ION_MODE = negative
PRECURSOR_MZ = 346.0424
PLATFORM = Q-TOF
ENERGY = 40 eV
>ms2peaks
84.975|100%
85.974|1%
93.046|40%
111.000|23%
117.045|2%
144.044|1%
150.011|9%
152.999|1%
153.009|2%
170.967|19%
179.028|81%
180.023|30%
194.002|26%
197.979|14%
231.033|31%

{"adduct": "[M-H]-", "precursor_ion": "C16H13ClN3O2S-", "fragments": "197.979 C8H5ClNOS-, 194.002 C9H5ClNO2-, 180.023 C9H7ClNO-, 179.028 C8H7N2OS-, 150.011 C8H5ClN-, 111.000 C6H4Cl-, 93.046 C5H5N2-, 84.975 C3HOS-", "formula": "C16H14ClN3O2S", "rdbe": "11", "smiles": "O=C(Nc1cccnc1)C1CSCN1C(=O)c1ccc(Cl)cc1"}
